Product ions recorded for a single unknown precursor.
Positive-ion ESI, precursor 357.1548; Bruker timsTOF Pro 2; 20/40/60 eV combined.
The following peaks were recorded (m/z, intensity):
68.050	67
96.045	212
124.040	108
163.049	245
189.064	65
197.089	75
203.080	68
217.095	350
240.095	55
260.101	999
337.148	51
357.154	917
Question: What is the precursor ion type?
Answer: [M+H]+
Question: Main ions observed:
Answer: 260.101 C11H13F3N3O+; 217.095 C10H12F3N2+; 163.049 C6H6F3N2+
Question: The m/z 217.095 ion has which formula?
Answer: C10H12F3N2+
Question: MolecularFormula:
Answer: C16H19F3N4O2
Question: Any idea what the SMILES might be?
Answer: C1CCC(c2nc(C(F)(F)F)cn2C)CN1C(=O)c1oc(C)nc1C
